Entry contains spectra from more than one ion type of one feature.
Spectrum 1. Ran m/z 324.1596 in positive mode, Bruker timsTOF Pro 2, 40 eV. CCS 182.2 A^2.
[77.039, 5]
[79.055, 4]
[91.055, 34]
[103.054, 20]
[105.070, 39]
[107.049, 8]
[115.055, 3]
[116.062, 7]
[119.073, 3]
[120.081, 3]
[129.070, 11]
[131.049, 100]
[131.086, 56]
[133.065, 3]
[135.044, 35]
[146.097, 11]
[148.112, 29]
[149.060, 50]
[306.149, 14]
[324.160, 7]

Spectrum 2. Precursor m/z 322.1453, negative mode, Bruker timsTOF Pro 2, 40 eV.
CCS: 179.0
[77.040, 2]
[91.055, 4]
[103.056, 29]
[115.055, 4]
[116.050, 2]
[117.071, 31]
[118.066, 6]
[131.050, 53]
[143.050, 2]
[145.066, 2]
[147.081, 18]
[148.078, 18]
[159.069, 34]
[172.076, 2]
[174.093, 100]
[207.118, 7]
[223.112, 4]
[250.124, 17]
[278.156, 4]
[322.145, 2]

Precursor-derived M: 323.1523 from 324.1596 as [M+H]+; 323.1526 from 322.1453 as [M-H]-.
{"formula": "C20H21NO3", "fragments": "from the [M-H]- precursor, 174.093 C11H12NO-, 159.069 C10H9NO-, 131.050 C9H7O-, 117.071 C9H9-, 103.056 C8H7-", "smiles": "C(Cc1ccc(C(=O)O)cc1)C(=O)N1CCC(c2ccccc2)C1", "name": "4-[3-oxo-3-(3-phenylpyrrolidin-1-yl)propyl]benzoic acid"}
